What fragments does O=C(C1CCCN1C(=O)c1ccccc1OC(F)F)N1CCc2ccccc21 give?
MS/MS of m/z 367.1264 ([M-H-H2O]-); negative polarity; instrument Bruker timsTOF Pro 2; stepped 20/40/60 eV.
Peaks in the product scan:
|mass|norm. int.|
|-----|-----|
|162.057|1000|
|160.041|392|
|92.052|95|
|134.062|78|
|144.044|70|
Ion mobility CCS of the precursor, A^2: 198.8
